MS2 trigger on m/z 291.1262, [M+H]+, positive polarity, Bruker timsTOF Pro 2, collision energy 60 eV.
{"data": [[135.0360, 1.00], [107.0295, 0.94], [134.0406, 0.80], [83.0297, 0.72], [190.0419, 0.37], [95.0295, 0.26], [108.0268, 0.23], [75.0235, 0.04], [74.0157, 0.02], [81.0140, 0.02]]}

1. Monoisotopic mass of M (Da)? 290.1179
2. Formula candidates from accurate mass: C16H19ClN2O (+1.1 ppm), C14H15FN4O2 (+3.5 ppm), C15H24Cl2O (-5.2 ppm), C17H22S2 (+9.1 ppm); 31 CHNOPSFCl formulas within 10 ppm
3. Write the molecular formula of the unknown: C14H15FN4O2
4. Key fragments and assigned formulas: 190.0419 C9H5FN3O+, 95.0295 C6H4F+
5. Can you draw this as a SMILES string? O=C(c1cnn(-c2ccc(F)cc2)n1)N1CCCC1CO
